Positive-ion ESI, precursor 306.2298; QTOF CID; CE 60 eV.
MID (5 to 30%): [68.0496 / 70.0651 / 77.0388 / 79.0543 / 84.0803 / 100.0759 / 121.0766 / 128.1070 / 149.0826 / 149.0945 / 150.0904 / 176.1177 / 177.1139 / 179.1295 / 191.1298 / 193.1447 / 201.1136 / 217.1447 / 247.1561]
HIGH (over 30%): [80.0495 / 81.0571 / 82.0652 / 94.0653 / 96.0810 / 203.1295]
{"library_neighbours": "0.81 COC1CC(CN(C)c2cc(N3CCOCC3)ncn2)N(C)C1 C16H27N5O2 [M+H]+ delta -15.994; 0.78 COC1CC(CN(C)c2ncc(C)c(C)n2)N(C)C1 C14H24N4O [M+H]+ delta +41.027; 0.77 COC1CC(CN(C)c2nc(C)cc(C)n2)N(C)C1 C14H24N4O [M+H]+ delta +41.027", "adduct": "[M+H]+", "candidate_formulas": "C13H28FN5O2 (-0.6 ppm), C15H32ClN3O (-2.8 ppm), C16H27N5O (+3.2 ppm), C15H31NO5 (+7.5 ppm); 7 CHNOPSFCl formulas within 10 ppm", "formula": "C16H27N5O", "precursor_ion": "C16H28N5O+", "fragments": "203.1295 C11H15N4+; 96.0810 C6H10N+; 94.0653 C6H8N+; 82.0652 C5H8N+; 81.0571 C5H7N+", "smiles": "c1nc(N(C)CC2CC(OC)CN2C)cc(N2CCCC2)n1"}
